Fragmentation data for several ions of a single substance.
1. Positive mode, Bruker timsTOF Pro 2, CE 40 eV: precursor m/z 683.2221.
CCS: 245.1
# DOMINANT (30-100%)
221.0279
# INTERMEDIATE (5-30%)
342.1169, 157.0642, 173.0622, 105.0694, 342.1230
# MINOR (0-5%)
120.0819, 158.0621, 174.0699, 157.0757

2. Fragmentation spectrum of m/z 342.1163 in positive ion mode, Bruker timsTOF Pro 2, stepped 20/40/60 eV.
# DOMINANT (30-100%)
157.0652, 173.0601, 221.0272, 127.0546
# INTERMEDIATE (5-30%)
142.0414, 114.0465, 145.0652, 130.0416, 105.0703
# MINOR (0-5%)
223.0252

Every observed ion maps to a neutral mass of 341.1074 from 683.2221 as [2M+H]+, 341.1090 from 342.1163 as [M+H]+.
Question: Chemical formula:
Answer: C19H19NO3S
Question: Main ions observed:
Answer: from the [2M+H]+ precursor, 342.1169 C19H20NO3S+; 221.0279 C11H9O3S+; 158.0621 C7H12NOS+; 120.0819 C8H10N+; 105.0694 C8H9+
Question: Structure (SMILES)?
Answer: COc1ccc(S(=O)(=O)NCCc2ccccc2)c2ccccc12
Question: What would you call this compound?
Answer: 4-methoxy-N-(2-phenylethyl)naphthalene-1-sulfonamide
